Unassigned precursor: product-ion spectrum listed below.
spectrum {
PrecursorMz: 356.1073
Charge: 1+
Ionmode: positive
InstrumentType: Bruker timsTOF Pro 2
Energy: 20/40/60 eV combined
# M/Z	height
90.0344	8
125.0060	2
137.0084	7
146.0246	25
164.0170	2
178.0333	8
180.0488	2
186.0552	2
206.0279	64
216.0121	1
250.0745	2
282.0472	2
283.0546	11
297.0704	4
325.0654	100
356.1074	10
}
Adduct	[M+H]+
Neutral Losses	CH5N (methylamine) to 325.0654
Formula	C18H17N3O3S
Smiles	CNC(=O)c1ccccc1NC(=O)c1sc(-c2ccc(C)o2)nc1C
